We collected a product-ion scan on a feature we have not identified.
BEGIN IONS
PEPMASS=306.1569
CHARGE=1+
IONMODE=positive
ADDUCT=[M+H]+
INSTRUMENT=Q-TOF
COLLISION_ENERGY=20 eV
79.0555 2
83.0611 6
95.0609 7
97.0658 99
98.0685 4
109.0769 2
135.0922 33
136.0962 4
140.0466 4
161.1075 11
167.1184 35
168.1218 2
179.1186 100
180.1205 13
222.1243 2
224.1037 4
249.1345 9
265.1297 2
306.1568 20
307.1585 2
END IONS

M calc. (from [M+H]+): 306.1569 - 1.0073 = 305.1496 Da
Searched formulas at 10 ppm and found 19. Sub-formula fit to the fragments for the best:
C11H20FN5O4 -1.0 ppm, 94%
C14H19N5O3 +2.7 ppm, 98%
C9H20ClN9O +5.5 ppm, 93%
C11H23N5O3S -8.3 ppm, 90%
C9H17F2N9O -9.1 ppm, 91%
Record: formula C14H19N5O3; mass accuracy +2.7 ppm; RDBE 8; chosen by fragment support.
The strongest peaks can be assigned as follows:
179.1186 C10H15N2O+, loss of C4H5N3O2
167.1184 C9H15N2O+, loss of C5H5N3O2
161.1075 C10H13N2+, loss of C4H7N3O3
135.0922 C8H11N2+, loss of C6H9N3O3
97.0658 C6H9O+, loss of C8H11N5O2
95.0609 C5H7N2+, loss of C9H13N3O3
83.0611 C4H7N2+, loss of C10H13N3O3
In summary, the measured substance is Cc1nonc1C(=O)NCC1CCCOC1c1cnn(C)c1, of composition C14H19N5O3.
